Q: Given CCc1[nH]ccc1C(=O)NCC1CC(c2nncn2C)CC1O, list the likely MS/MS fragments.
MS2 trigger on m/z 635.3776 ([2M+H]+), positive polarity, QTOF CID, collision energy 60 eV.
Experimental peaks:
strong (>30%): 122.0608 [C7H8NO+] 197.1407 [C9H17N4O+]
medium (5-30%): 162.1035 [C9H12N3+] 179.1301 [C9H15N4+] 180.1142 [C9H14N3O+] 223.1198 [C10H15N4O2+] 318.1933 [C16H24N5O2+]
Collision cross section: 247.0
